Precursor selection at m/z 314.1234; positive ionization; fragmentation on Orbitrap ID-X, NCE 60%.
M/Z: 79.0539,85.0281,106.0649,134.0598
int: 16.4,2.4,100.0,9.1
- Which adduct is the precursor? [M+H]+
- Molecular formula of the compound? C14H19NO7
- Total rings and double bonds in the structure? 6
- Putative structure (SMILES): NC(=O)C(OC1OC(CO)C(O)C(O)C1O)c1ccccc1
